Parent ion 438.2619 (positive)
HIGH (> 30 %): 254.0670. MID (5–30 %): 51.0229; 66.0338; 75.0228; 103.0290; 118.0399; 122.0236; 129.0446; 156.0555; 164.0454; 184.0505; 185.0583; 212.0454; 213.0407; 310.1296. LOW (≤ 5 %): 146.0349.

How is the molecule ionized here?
[M+H]+
What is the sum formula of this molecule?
C23H31N7O2
Which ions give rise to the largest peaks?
310.1296 C16H16N5O2+; 254.0670 C12H8N5O2+; 185.0583 C10H7N3O+; 184.0505 C10H6N3O+; 156.0555 C9H6N3+; 118.0399 C6H4N3+; 66.0338 C4H4N+; 51.0229 C4H3+
What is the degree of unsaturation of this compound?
12
Functional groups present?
amide, tertiary amine, pyridine, piperazine, pyrazole
What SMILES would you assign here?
CCCN1CCN(C(=O)c2cnn(-c3cc(-c4nc(C(C)(C)C)no4)ccn3)c2C)CC1
Instrument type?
Orbitrap ID-X, MSn scans merged into one pseudo-MS2
Which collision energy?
merged NCE 20/30/40/60
